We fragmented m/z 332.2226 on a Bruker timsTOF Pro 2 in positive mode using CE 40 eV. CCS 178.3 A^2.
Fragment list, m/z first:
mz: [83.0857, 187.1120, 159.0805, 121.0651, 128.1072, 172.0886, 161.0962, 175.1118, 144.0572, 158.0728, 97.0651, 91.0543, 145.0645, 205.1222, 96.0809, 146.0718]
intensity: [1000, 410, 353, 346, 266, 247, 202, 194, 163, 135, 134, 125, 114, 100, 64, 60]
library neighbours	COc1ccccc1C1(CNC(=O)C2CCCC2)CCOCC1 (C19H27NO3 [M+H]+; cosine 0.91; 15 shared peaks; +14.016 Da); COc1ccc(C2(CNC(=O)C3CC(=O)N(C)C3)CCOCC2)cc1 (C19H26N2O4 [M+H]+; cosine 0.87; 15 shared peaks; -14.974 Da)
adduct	[M+H]+
formula	C20H29NO3
fragments	187.1120 C13H15O+; 159.0805 C11H11O+; 83.0857 C6H11+
smiles	COc1ccccc1C1(CNC(=O)C2CCCCC2)CCOCC1
